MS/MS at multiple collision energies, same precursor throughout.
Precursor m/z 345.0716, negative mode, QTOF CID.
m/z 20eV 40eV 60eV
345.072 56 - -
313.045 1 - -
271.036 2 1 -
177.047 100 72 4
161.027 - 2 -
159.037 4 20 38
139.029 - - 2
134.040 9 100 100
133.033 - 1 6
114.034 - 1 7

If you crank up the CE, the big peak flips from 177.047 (C9H6FN2O-) to 134.040 (C8H5FN-).
Adduct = [M-H]-
Fragments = 177.047 C9H6FN2O-, 159.037 C9H4FN2-, 134.040 C8H5FN-
Formula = C17H15FN2O3S
Smiles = COC(=O)CC(NC(=O)c1c[nH]c2ccc(F)cc12)c1cccs1
Name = methyl 3-[(5-fluoro-1H-indol-3-yl)formamido]-3-(thiophen-2-yl)propanoate
